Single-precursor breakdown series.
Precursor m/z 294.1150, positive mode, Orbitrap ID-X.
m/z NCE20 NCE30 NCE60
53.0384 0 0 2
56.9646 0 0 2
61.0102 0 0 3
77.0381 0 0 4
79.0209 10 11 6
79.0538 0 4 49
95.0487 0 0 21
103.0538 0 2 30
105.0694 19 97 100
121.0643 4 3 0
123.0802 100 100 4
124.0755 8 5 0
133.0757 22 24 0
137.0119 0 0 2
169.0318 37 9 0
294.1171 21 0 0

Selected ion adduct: [M+H-H2O]+
Which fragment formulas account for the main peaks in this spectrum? 169.0318 C8H9O2S+; 105.0694 C8H9+; 103.0538 C8H7+; 95.0487 C6H7O+; 79.0538 C6H7+
Which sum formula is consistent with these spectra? C15H21NO4S
Deduced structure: Cc1ccc(C)c(S(=O)(=O)N2CCCC2CCC(=O)O)c1
